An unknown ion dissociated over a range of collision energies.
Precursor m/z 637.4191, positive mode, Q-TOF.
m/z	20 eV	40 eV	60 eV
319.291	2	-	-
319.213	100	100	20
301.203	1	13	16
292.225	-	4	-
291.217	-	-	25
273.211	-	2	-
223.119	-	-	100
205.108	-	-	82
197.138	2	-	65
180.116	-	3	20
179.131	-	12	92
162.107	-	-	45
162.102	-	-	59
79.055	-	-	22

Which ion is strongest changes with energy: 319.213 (C17H27N4O2+) at the low end, 223.119 (C10H15N4O2+) at the high end.
adduct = [2M+H]+
formula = C17H26N4O2
smiles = Cn1cnnc1C1CC(O)C(CNC(=O)C(C2CC2)C2CC2)C1
